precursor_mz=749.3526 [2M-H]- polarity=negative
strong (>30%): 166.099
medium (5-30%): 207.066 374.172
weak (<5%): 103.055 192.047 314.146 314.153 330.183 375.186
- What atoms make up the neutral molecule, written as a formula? C19H25N3O5
- Exercise: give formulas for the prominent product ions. 374.172 C19H24N3O5-; 314.153 C17H20N3O3-; 207.066 C11H11O4-; 166.099 C8H12N3O-; 103.055 C8H7-
- Structure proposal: COc1ccc(C(CC(=O)O)NC(=O)c2cc(C(C)(C)C)n[nH]2)cc1OC
- Name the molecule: 3-[(3-tert-butyl-1H-pyrazol-5-yl)formamido]-3-(3,4-dimethoxyphenyl)propanoic acid
- MS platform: Bruker timsTOF Pro 2
- Energy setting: 60 eV
- Collision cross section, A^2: 268.9
